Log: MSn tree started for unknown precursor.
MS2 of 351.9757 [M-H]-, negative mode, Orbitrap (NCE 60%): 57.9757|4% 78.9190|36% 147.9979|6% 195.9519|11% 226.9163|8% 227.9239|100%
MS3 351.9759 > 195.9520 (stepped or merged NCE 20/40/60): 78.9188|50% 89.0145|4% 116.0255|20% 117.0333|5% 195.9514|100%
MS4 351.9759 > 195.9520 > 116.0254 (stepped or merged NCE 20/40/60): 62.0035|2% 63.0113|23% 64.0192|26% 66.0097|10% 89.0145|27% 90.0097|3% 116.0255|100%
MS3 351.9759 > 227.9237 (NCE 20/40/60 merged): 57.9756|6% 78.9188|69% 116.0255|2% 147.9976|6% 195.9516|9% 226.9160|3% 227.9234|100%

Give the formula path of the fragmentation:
C13H11BrN3O2S- -(C7H8O2S)-> C6H3BrN3- -(BrH)-> C6H2N3-
C13H11BrN3O2S- -(C7H8O2)-> C6H3BrN3S-
Q: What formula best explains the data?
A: C13H12BrN3O2S
Q: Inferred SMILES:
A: O=C1OC(CSc2nc3ncc(Br)cc3[nH]2)CC12CC2
